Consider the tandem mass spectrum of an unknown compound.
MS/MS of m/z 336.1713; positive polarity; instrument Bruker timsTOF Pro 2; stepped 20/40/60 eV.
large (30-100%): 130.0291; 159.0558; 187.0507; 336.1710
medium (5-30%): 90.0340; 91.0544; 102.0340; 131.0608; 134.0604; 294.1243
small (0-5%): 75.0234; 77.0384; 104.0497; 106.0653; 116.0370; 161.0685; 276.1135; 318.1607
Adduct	[M+H]+
Formula	C20H21N3O2
Smiles	c1cccc2c(=O)n(C)nc(C(=O)N(c3ccccc3C)C(C)C)c12
Name	3-methyl-N-(2-methylphenyl)-4-oxo-N-(propan-2-yl)-3,4-dihydrophthalazine-1-carboxamide
